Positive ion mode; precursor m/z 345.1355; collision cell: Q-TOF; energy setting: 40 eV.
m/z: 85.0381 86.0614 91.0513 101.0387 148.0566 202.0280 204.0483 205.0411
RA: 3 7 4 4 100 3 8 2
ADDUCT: [M+H]+
NEUTRAL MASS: 344.1285
CANDIDATE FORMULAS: C17H17FN4O3 (-0.7 ppm), C16H24O6S (-3.3 ppm), C12H20N6O4S (+4.5 ppm), C13H13FN10O (+7.1 ppm), C12H23F3N4S2 (-9.9 ppm); 71 CHNOPSFCl formulas within 10 ppm
FORMULA: C17H17FN4O3
SMILES: Cc1nnc(C2COCCN2C(=O)Cc2c[nH]c3ccc(F)cc23)o1
